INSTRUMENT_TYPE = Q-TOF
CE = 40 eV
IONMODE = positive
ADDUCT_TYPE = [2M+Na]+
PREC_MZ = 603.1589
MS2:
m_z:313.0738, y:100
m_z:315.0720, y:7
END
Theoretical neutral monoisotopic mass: 290.0837
Deduce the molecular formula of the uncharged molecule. C13H14N4O2S
